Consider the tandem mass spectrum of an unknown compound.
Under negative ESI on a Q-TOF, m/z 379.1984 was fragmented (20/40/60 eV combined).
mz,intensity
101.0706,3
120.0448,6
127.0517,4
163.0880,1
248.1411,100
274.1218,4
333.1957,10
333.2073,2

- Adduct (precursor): [M+HCOO]-
- Neutral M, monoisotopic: 334.2005
- Looking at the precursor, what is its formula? C18H27N4O5-
- Empirical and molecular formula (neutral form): C17H26N4O3
- Proposed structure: CCCNC(=O)NC(C)(C)C(=O)NCCNC(=O)c1ccccc1
- Any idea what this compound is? 2-methyl-N-[2-(phenylformamido)ethyl]-2-[(propylcarbamoyl)amino]propanamide
